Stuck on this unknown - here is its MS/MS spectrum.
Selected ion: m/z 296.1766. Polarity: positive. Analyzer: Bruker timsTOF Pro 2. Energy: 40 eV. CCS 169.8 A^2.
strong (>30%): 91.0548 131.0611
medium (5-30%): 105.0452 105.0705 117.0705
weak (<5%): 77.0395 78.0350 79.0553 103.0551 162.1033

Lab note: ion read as [M+H]+, so M = 296.1766 - 1.0073 = 295.1693 Da.
10 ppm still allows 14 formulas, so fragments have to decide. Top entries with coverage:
C15H22FN3O2 -1.0 ppm, 97%
C18H21N3O +2.9 ppm, 97%
C11H18FN9 +8.1 ppm, 97%
No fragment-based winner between C18H21N3O and C11H18FN9; C18H21N3O is assigned (+2.9 ppm, RDBE 10).
Proposed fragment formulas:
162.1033 C9H12N3+, loss of C9H10O
131.0611 C8H7N2+, loss of C10H15NO
117.0705 C9H9+, loss of C9H13N3O
105.0705 C8H9+, loss of C10H13N3O
91.0548 C7H7+, loss of C11H15N3O; benzyl/tropylium
Observed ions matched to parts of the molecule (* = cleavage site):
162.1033 *N(C)Cc1cn2ccccc2n1
131.0611 *Cc1cn2ccccc2n1
117.0705 *CCC(*)c1ccccc1
105.0705 *CC(*)c1ccccc1
The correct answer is 3-[({imidazo[1,2-a]pyridin-2-yl}methyl)(methyl)amino]-3-phenylpropan-1-ol, C18H21N3O, SMILES c1c(CN(C)C(CCO)c2ccccc2)nc2ccccn12.
